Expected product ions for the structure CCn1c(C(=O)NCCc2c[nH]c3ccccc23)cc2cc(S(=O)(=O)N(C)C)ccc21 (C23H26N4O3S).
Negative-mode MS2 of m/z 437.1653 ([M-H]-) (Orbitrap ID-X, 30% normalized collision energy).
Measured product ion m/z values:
- 41.998,"79" = CNO-
- 185.071,"53"
- 223.054,"100" = C10H11N2O2S-
- 251.085,"5" = C12H15N2O2S-
- 294.091,"9" = C13H16N3O3S-
- 409.134,"5" = C21H21N4O3S-
- 437.164,"26" = C23H25N4O3S-
